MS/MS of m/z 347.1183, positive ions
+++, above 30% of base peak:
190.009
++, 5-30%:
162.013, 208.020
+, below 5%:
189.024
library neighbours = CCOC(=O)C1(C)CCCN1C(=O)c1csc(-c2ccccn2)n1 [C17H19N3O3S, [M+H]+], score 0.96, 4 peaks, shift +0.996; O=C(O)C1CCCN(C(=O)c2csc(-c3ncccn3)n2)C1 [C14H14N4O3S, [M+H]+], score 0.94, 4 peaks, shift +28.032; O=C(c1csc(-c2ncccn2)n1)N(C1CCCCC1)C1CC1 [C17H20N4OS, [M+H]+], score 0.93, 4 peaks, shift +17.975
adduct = [M+H]+
formula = C16H18N4O3S
fragments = 190.009 C8H4N3OS+, 189.024 C8H5N4S+, 162.013 C7H4N3S+
rdbe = 10
smiles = O=C(O)CCC1CCCCN1C(=O)c1csc(-c2ncccn2)n1
instrument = Bruker timsTOF Pro 2
collision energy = 40 eV
ccs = 177.4
